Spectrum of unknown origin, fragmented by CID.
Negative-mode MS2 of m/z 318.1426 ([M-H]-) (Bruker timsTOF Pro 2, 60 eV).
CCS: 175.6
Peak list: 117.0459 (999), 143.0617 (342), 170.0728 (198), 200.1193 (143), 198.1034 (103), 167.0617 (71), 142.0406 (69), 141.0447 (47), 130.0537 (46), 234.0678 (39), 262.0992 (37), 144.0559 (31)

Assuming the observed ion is [M-H]-, M is 318.1426 + 1.0073 = 319.1499 Da.
32 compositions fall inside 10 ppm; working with C17H19F2N3O (+0.8 ppm; RDBE 9).
Reading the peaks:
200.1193 C12H14N3-, loss of C5H4F2O
198.1034 C12H12N3-, loss of C5H6F2O
170.0728 C10H8N3-, loss of C7H10F2O
167.0617 C11H7N2-, loss of C6H11F2NO
143.0617 C9H7N2-, loss of C8H11F2NO
142.0406 C8H4N3-, loss of C9H14F2O
141.0447 C9H5N2-, loss of C8H13F2NO
130.0537 C8H6N2-, loss of C9H12F2NO
117.0459 C7H5N2-, loss of C10H13F2NO
Portions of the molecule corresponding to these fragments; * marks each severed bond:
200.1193 *N1CCCCC1c1nc2ccccc2[nH]1
198.1034 *N1CCCCC1c1nc2ccccc2[nH]1
143.0617 *CC(*)c1nc2ccccc2[nH]1
141.0447 *CC(*)c1nc2ccccc2[nH]1
The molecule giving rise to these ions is CC1C(C(=O)N2CCCCC2c2nc3ccccc3[nH]2)C1(F)F (C17H19F2N3O).
